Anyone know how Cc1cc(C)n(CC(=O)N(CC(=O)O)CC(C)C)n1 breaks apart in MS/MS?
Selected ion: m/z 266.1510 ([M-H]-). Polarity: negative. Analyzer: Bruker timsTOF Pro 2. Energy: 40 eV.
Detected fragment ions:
        mz  INTENSITY
=====================
   130.088        100
   135.057         87
   107.062         65
    95.062         42
    94.030         18
   166.097          3
